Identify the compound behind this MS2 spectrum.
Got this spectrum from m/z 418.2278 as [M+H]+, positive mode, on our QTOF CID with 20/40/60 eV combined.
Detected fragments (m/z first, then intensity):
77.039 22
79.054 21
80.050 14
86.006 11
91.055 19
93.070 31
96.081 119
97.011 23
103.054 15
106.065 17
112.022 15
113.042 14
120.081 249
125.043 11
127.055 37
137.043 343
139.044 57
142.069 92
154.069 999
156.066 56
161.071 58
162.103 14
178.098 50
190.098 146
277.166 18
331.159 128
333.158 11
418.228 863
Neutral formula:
C21H31N5O2S
Write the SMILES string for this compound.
CC(C)(C)c1ncc(CNCC2CCn3ncc(C(=O)N4CCOCC4)c3C2)s1
